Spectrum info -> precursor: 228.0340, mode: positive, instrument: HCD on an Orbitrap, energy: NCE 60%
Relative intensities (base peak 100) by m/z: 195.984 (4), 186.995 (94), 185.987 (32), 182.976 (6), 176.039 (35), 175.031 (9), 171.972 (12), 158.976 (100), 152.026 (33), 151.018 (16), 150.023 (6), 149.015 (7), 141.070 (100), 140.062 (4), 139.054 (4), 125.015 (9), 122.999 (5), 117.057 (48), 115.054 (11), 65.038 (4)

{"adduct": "[M+H]+", "neutral_mass": "227.0269", "formula": "C11H11Cl2N", "fragments": "186.995 C8H7Cl2N+, 158.976 C7H5Cl2+, 141.070 C11H9+", "class": "Phenylpiperidines", "smiles": "Clc1ccc(C23CNCC2C3)cc1Cl", "name": "Amitifadine"}
